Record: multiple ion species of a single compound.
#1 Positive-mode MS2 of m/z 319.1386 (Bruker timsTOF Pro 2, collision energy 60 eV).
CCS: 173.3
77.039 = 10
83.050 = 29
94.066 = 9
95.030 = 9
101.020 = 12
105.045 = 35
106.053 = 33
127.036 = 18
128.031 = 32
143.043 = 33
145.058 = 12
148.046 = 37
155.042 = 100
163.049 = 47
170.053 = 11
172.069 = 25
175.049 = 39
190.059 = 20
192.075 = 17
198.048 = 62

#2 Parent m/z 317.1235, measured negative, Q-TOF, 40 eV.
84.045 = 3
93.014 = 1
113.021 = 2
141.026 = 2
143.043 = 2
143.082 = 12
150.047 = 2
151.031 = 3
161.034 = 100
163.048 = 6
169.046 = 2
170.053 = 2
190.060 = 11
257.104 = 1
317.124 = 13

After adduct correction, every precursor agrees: 318.1313 from 319.1386 as [M+H]+; 318.1308 from 317.1235 as [M-H]-.
Formula	C13H17F3N4O2
Fragments	from the [M-H]- precursor, 190.060 C7H7F3N3-, 163.048 C6H6F3N2-, 161.034 C6H4F3N2-, 143.082 C6H11N2O2-
Smiles	c12c(C(F)(F)F)n[nH]c1CCN(C(=O)C1CCC(CN)O1)C2
Name	1-[(2R,5S)-5-[3-(trifluoromethyl)-1H,4H,5H,6H,7H-pyrazolo[4,3-c]pyridine-5-carbonyl]oxolan-2-yl]methanamine
